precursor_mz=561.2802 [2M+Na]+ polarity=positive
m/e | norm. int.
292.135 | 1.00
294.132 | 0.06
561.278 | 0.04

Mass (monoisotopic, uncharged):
269.1449
So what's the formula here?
C14H23NO2S
MS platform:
Bruker timsTOF Pro 2
Collision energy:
20 eV
Collision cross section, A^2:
239.3
